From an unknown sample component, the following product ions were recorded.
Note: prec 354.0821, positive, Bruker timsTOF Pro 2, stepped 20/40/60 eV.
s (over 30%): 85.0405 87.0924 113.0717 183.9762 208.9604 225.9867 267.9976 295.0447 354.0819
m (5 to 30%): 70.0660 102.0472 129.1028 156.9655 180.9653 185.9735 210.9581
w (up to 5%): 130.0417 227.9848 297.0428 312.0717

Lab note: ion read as [M+H]+, so M = 354.0821 - 1.0073 = 353.0748 Da.
Allowing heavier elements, C15H20BrN3O2 fits at +2.6 ppm (RDBE 7).
Fragment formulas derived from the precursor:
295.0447 C13H16BrN2O+, loss of C2H5NO
225.9867 C9H9BrNO+, loss of C6H12N2O
208.9604 C9H6BrO+, loss of C6H15N3O
183.9762 C7H7BrN+, loss of C8H14N2O2
113.0717 C5H9N2O+, loss of C10H12BrNO
87.0924 C4H11N2+, loss of C11H10BrNO2
85.0405 C3H5N2O+, loss of C12H16BrNO
Q: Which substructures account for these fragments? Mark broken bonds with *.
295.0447 *C(CC(=O)N1CCC(N)C1)c1ccc(Br)cc1
225.9867 *C(NC(C)=O)c1ccc(Br)cc1
208.9604 *C(=O)CC(*)c1ccc(Br)cc1
183.9762 *NC(*)c1ccc(Br)cc1
Verdict: CC(=O)NC(CC(=O)N1CCC(N)C1)c1ccc(Br)cc1 (formula C15H20BrN3O2).
